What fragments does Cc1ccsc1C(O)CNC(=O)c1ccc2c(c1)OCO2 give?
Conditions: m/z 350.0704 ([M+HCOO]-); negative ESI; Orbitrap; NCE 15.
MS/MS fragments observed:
(304.0639 100) / (44.9976 72) / (206.0448 38)
